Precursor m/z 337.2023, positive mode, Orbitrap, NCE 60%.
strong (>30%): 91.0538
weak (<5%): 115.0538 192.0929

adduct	[M+H]+
formula	C20H24N4O
precursor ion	C20H25N4O+
diagnostic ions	91.0538 = benzyl/tropylium
smiles	CC(C)(CO)NCc1nn(Cc2ccccc2)nc1-c1ccccc1
